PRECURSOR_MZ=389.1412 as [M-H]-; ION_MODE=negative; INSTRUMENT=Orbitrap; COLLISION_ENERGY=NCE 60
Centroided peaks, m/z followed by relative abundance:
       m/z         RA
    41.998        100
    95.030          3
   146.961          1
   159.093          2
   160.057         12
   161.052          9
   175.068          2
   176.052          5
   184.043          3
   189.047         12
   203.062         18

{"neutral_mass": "390.1492", "precursor_ion": "C22H18FN4O2-", "diagnostic_ions": "41.998 = cyanate", "formula": "C22H19FN4O2", "smiles": "O=C(Cn1cnc(-c2ccc(F)cc2)cc1=O)NCCc1c[nH]c2ccccc12"}
